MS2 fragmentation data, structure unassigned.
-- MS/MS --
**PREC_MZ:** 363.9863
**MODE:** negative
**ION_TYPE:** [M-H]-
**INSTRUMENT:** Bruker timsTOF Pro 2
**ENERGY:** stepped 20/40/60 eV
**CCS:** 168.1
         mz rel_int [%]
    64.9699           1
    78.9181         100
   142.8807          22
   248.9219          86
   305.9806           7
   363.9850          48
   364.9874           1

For [M-H]- the neutral molecule weighs 363.9863 + 1.0073 = 364.9936.
Elemental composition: C12H16BrNO5S, +0.9 ppm, RDBE 5.
Key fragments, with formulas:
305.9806 C10H13BrNO3S-, loss of C2H2O2
248.9219 C7H6BrO3S-, loss of C5H9NO2
78.9181 Br-, loss of C12H15NO5S; bromide
The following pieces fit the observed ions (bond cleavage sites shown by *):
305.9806 *N(CCC)S(=O)(=O)c1cc(OC)ccc1Br
248.9219 *S(=O)(=O)c1cc(OC)ccc1Br
The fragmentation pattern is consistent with CCCN(CC(=O)O)S(=O)(=O)c1cc(OC)ccc1Br, formula C12H16BrNO5S.
